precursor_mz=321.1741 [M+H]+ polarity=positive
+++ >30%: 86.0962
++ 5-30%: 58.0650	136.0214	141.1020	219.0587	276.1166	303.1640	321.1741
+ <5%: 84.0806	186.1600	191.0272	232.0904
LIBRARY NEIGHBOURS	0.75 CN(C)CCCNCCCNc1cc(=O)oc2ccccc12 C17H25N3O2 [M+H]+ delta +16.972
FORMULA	C16H24N4OS
FRAGMENTS	303.1640 C16H23N4S+; 276.1166 C14H18N3OS+; 232.0904 C12H14N3S+; 219.0587 C11H11N2OS+; 141.1020 C7H13N2O+; 136.0214 C7H6NS+; 86.0962 C5H12N+; 58.0650 C3H8N+
DIAGNOSTIC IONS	58.0650 = dimethyliminium
GROUPS	amide; secondary amine; tertiary amine; benzene ring; thiazole
NAME	N-(3-{[3-(dimethylamino)propyl]amino}propyl)-1,3-benzothiazole-2-carboxamide
SMILES	n1c(C(=O)NCCCNCCCN(C)C)sc2ccccc12
INSTRUMENT	Orbitrap ID-X
COLLISION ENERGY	30% (normalized)
